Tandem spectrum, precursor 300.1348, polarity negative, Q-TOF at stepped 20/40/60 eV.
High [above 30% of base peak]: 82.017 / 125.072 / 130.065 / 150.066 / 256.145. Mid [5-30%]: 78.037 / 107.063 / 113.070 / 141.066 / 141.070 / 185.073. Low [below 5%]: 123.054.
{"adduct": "[M-H]-", "formula": "C16H19N3O3", "smiles": "Cc1ccccc1Cc1noc(CN2CCCC2C(=O)O)n1"}
